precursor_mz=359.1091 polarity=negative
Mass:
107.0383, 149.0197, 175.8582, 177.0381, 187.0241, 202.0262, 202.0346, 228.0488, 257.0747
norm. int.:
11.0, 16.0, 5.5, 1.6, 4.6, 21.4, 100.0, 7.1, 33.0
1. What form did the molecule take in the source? [M+HCOO]-
2. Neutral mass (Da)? 314.1103
3. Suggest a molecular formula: C12H13F3N6O
4. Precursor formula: C13H14F3N6O3-
5. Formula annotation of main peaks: 202.0346 C6H3F3N5-; 187.0241 C6H2F3N4-
6. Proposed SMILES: CC1CC(=O)NCCN1c1ccc2nnc(C(F)(F)F)n2n1
7. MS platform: Bruker timsTOF Pro 2
8. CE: 40 eV
9. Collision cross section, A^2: 176.3
